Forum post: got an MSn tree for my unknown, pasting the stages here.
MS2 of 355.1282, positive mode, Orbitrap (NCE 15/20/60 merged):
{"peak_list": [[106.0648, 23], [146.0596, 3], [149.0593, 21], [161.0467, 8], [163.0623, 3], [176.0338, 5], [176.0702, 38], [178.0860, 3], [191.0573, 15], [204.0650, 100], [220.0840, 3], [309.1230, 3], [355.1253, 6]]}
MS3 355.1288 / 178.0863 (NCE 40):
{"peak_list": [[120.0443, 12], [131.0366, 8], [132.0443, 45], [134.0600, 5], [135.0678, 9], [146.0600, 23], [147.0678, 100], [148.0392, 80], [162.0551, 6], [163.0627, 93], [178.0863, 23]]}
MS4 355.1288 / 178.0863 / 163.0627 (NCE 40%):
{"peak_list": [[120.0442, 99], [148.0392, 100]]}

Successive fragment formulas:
C19H19N2O5+, minus C9H7NO3 gives C10H12NO2+, minus CH3 gives C9H9NO2+
Q: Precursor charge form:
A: [M+H]+
Q: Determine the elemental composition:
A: C19H18N2O5
Q: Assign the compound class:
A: Organic acids and derivatives > Carboxylic acids and derivatives > Amino acids, peptides, and analogues
Q: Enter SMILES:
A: OC(=O)C(NC(=O)c1cc2c(OC)ccc(OC)c2[nH]1)c1ccccc1
